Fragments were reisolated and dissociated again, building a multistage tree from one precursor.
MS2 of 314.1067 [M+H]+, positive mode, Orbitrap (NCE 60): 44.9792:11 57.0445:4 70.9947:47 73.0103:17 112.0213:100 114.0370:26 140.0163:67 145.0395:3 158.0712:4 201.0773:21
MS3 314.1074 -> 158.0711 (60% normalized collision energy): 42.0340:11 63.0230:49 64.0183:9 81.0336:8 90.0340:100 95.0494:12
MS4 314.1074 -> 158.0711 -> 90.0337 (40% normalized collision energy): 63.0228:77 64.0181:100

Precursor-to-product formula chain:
C15H16N5OS+ -(C6H8N2OS)-> C9H8N3+ -(C3H4N2)-> C6H4N+
formula	C15H15N5OS
smiles	c1(C)nc(C)c(C(=O)Nc2cccc(-c3n[nH]c(C)n3)c2)s1
